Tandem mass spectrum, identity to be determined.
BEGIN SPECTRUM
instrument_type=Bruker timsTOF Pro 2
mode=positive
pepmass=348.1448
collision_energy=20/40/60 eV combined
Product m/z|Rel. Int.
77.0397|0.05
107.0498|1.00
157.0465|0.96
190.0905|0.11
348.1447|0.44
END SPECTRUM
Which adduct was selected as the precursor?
[M+H]+
Give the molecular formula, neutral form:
C16H23F2NO3S
In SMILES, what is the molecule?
c1(OC(F)F)ccc(CN(C)C2CCCCC2S(C)(=O)=O)cc1
